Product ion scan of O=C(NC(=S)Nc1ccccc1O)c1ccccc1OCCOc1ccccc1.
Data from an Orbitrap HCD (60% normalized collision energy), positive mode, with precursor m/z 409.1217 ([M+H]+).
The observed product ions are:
91.0544 50 C7H7+
93.0701 7 C7H9+
95.0494 100 C6H7O+
105.0450 5
119.0495 26 C8H7O+
121.0288 8 C7H5O2+
121.0652 8 C8H9O+
147.0447 7 C9H7O2+
